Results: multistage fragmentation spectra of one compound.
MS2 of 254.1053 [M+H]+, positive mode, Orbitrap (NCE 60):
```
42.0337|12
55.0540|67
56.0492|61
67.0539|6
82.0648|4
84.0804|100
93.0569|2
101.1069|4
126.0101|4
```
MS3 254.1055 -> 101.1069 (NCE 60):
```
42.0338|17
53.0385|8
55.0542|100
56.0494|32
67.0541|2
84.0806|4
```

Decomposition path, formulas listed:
C12H17ClN3O+ -(C7H4ClNO)-> C5H13N2+
- What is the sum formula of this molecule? C12H16ClN3O
- 2D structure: O=C(Nc1cccc(Cl)c1)NC1CCNCC1
